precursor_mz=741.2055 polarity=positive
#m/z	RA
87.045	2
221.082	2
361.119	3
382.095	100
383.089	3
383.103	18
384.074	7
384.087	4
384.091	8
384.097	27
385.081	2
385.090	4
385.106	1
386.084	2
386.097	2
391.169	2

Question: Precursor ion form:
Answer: [2M+Na]+
Question: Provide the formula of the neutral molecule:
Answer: C15H22ClN3O3S
Question: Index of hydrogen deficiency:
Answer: 6
Question: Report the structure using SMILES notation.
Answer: CCS(=O)(=O)N1CCC(NC(=O)NCc2ccccc2Cl)CC1
Question: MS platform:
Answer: Bruker timsTOF Pro 2
Question: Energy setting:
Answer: 20 eV
Question: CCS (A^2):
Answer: 255.8
